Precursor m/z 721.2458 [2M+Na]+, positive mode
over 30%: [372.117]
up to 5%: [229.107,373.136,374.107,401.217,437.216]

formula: C14H21F2N3O3S
instrument: Bruker timsTOF Pro 2
collision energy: stepped 20/40/60 eV
ccs: 264.6
